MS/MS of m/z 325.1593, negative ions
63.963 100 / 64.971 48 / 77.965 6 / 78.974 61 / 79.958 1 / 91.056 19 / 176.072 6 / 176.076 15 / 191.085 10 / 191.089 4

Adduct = [M-H]-
Formula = C16H26N2O3S
Smiles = CC1CC(C)CN(S(=O)(=O)NCC(O)Cc2ccccc2)C1
Name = 1-{[(3,5-dimethylpiperidin-1-yl)sulfonyl]amino}-3-phenylpropan-2-ol
Instrument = Bruker timsTOF Pro 2
Collision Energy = 60 eV
Ccs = 181.5
